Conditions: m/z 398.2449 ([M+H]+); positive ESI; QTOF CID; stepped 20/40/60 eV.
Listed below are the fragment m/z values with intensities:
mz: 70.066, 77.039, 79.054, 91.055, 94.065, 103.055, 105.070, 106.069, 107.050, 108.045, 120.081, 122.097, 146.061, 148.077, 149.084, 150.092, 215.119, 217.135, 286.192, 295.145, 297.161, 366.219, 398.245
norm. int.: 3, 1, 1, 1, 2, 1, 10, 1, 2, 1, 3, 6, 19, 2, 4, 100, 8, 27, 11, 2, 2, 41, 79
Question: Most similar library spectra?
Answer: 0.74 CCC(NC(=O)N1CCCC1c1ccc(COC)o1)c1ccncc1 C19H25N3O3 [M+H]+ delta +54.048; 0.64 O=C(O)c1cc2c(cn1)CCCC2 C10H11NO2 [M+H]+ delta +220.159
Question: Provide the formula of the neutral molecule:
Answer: C23H31N3O3
Question: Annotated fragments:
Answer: 366.219 C22H28N3O2+; 286.192 C17H24N3O+; 217.135 C13H17N2O+; 215.119 C13H15N2O+; 150.092 C9H12NO+; 146.061 C9H8NO+; 122.097 C8H12N+; 105.070 C8H9+
Question: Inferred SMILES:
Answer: COCc1ccc(C2CCCN2C(=O)NCc2cccc(CN3CCCC3)c2)o1
